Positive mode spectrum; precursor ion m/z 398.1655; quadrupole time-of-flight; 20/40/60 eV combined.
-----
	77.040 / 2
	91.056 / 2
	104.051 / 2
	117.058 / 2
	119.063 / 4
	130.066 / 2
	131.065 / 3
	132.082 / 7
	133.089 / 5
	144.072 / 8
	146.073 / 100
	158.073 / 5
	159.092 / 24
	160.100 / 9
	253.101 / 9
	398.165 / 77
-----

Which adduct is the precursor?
[M+H]+
Formula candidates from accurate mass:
C20H29ClNO3P (+2.2 ppm), C20H23N5O2S (+2.5 ppm), C13H23F3N7O2P (-5.2 ppm), C15H28ClN3O7 (-8.4 ppm); 106 CHNOPSFCl formulas within 10 ppm
Chemical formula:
C20H23N5O2S
Interpret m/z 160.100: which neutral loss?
C10H12N3O2S
Characteristic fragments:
91.056 = benzyl/tropylium
Determine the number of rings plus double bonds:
12
Can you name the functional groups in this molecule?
aniline nitrogen, sulfonamide, benzene ring
Give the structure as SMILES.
CCS(=O)(=O)N1CCc2c(cccc2NCc2ncnn2-c2ccccc2)C1
